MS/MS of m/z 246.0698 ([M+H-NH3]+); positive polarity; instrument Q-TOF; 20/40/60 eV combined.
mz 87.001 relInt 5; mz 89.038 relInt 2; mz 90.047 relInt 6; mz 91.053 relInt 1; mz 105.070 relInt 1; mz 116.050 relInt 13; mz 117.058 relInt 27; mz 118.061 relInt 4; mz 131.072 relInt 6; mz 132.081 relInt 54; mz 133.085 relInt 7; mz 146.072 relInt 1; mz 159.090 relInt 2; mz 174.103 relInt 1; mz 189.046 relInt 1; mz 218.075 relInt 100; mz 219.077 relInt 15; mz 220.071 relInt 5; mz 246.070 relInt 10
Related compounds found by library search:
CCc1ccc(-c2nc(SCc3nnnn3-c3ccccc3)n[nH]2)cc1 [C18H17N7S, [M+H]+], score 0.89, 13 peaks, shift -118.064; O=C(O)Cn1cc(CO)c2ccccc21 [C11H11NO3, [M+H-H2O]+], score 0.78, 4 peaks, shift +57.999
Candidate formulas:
C6H13F3N4O4 (+0.7 ppm), C12H14N4OS (+0.9 ppm), C7H17F2N2O4P (-1.2 ppm), C11H18O5S (+6.0 ppm); 23 CHNOPSFCl formulas within 10 ppm
Formula:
C12H14N4OS
Functional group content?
amide; thioether; benzene ring
Give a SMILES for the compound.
CCc1ccc(-c2nnc(SCC(N)=O)[nH]2)cc1
